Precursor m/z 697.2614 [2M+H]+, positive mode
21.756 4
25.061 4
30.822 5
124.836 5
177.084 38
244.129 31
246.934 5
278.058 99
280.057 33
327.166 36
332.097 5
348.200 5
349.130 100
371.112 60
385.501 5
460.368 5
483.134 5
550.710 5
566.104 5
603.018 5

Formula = C16H20N4O3S
Precursor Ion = C32H41N8O6S2+
Instrument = Bruker timsTOF Pro 2
Collision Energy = 60 eV
Ccs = 253.4
